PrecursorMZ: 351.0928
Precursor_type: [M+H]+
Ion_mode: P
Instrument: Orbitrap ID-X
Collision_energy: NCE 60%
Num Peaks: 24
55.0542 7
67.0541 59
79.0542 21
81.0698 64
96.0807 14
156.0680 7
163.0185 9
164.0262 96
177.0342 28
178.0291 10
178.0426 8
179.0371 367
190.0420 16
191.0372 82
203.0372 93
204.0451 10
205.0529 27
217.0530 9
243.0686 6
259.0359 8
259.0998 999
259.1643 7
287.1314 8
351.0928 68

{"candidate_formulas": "C17H19ClN2O2S (-0.2 ppm), C16H19N2O3PS (+0.4 ppm), C16H21Cl2FO3 (+1.0 ppm), C10H19ClN8S2 (-2.1 ppm); 59 CHNOPSFCl formulas within 5 ppm", "formula": "C17H19ClN2O2S", "fragments": "259.0998 C15H16ClN2+; 203.0372 C11H8ClN2+; 191.0372 C10H8ClN2+; 179.0371 C9H8ClN2+; 164.0262 C9H7ClN+", "rdbe": "9", "groups": "sulfone, benzene ring, pyridine, piperidine, aryl chloride", "smiles": "O=S1(=O)CCC2(CCCN(c3ccnc4cc(Cl)ccc34)C2)C1"}
